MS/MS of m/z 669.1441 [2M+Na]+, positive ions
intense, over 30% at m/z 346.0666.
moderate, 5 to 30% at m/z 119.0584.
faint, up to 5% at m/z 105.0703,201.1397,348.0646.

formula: C14H17N3O2S2
precursor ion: C28H34N6NaO4S4+
fragments: 105.0703 C8H9+
smiles: Cc1ccccc1CS(=O)(=O)c1nnc(N2CCCC2)s1
instrument: Bruker timsTOF Pro 2
collision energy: 40 eV
ccs: 245.8
